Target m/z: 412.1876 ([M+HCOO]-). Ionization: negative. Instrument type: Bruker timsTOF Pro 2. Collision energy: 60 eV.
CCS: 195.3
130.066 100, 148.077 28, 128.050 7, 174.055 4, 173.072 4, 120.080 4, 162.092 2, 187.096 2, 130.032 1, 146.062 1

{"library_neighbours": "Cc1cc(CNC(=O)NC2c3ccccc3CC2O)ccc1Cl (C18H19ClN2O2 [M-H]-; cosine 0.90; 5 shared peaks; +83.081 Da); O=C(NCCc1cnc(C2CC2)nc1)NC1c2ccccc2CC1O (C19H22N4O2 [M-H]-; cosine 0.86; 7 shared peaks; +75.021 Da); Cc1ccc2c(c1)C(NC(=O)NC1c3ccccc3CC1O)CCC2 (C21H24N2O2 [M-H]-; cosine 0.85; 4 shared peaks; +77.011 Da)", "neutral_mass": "367.1896", "formula": "C21H25N3O3", "fragments": "148.077 C9H10NO-, 130.066 C9H8N-, 128.050 C9H6N-", "smiles": "CN(C)C(=O)c1cccc(CCNC(=O)NC2c3ccccc3CC2O)c1"}
